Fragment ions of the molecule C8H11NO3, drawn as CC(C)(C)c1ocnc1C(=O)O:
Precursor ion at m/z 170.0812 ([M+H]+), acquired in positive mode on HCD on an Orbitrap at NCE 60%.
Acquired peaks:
MZ = np.array([41.0384,42.0336,43.0177,53.0383,57.0696,68.0127,70.0284,80.0490,110.0599,114.0182])
I = np.array([156,779,112,152,480,275,1000,125,129,310])
assignment = ["C3H5+","C2H4N+","","","C4H9+","C3H2NO+","C3H4NO+","C5H6N+","C6H8NO+","C4H4NO3+"]
